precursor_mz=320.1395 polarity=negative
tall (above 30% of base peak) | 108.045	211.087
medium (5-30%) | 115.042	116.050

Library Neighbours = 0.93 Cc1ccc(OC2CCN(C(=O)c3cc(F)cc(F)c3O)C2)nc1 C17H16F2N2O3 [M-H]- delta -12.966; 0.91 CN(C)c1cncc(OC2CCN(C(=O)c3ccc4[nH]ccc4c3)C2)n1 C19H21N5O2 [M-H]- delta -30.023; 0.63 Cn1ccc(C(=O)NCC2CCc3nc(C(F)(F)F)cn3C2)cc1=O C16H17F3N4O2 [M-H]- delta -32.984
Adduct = [M-H]-
Candidate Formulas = C14H20ClN7 (-0.3 ppm), C19H19N3O2 (-3.0 ppm), C17H18F3N3 (+4.7 ppm); 17 CHNOPSFCl formulas within 5 ppm
Formula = C19H19N3O2
Precursor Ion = C19H18N3O2-
Fragments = 211.087 C13H11N2O-; 115.042 C8H5N-; 108.045 C6H6NO-
Smiles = Cc1ccc(OC2CCN(C(=O)c3ccc4cc[nH]c4c3)C2)nc1
Instrument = Orbitrap ID-X
Collision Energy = NCE 60
